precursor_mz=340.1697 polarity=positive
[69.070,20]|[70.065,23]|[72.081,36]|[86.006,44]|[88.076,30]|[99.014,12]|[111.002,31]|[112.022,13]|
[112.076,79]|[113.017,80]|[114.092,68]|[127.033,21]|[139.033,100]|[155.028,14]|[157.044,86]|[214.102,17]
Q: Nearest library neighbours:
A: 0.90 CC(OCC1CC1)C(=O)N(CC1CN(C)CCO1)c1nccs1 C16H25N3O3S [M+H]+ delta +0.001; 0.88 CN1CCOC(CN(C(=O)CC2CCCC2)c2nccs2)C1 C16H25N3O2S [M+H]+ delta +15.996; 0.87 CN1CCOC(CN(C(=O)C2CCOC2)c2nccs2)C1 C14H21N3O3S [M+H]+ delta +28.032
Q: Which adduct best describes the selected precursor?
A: [M+H]+
Q: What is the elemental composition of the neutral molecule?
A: C16H25N3O3S
Q: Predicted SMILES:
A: CN1CCOC(CN(C(=O)COC2CCCC2)c2nccs2)C1
Q: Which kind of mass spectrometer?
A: Bruker timsTOF Pro 2
Q: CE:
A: 60 eV
Q: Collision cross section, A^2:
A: 176.1
